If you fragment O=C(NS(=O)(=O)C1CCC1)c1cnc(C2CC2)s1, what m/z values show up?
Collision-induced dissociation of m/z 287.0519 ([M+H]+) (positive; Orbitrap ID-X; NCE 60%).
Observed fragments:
>30%: [58.995, 98.006, 126.037, 151.033]
5-30%: [55.054, 85.011, 141.012, 169.043]
